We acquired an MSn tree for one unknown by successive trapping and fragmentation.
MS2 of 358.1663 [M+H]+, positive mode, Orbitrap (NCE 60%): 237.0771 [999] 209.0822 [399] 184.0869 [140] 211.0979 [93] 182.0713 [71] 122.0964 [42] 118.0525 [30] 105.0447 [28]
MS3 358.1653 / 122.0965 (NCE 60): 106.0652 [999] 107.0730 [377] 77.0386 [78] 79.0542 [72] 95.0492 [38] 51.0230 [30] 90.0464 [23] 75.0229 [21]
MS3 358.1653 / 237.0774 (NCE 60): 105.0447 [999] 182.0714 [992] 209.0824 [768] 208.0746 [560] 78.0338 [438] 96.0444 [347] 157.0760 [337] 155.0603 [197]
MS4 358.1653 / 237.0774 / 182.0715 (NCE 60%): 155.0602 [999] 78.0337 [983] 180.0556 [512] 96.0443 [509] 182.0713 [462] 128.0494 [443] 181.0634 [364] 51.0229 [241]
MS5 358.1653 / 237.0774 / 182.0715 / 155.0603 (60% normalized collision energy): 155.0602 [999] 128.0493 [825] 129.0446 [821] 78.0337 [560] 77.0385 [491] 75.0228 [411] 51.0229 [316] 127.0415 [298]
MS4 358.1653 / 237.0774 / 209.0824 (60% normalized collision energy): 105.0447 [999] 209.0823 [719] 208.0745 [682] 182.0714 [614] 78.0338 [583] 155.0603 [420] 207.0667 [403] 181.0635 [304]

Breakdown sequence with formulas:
C21H20N5O+, minus C13H8N4O gives C8H12N+
C21H20N5O+, minus C8H11N gives C13H9N4O+, minus C2HNO gives C11H8N3+, minus CHN gives C10H7N2+
C21H20N5O+, minus C8H11N gives C13H9N4O+, minus CO gives C12H9N4+
Composition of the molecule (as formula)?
C21H19N5O
Canonical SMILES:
Cc1ccc(NC(=O)Nc2c(-c3ccncc3)nc3ccccn23)cc1C
Known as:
1-(3,4-DIMETHYLPHENYL)-3-[2-(PYRIDIN-4-YL)IMIDAZO[1,2-A]PYRIDIN-3-YL]UREA
